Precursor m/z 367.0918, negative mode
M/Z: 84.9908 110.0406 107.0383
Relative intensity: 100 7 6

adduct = [M-H]-
formula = C17H15F3N2O4
smiles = O=C(NCCc1ccc2c(c1)OCO2)Nc1ccc(OC(F)(F)F)cc1
instrument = Bruker timsTOF Pro 2
collision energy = 60 eV
ccs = 187.1
